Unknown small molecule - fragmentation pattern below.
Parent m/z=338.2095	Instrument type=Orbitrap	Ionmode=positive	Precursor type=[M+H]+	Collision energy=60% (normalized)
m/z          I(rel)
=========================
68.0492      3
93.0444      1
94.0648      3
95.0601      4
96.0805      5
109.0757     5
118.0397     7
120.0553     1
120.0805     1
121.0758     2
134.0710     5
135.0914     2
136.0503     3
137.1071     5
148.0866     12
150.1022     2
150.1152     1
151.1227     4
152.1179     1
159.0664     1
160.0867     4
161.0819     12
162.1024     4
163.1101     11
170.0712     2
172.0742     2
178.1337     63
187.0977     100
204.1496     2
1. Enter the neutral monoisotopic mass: 337.2015
2. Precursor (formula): C18H24N7+
3. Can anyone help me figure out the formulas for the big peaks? 187.0977 C10H11N4+, 178.1337 C10H16N3+, 163.1101 C9H13N3+, 161.0819 C8H9N4+, 148.0866 C8H10N3+
4. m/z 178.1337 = C10H16N3+
5. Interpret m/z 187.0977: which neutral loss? C8H13N3
6. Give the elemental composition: C18H23N7
7. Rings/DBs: 11
8. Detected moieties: piperazine; pyrazole; pyrimidine
9. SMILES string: CCc1c(C)nc(C)nc1N1CCN(c2ccn3nccc3n2)CC1
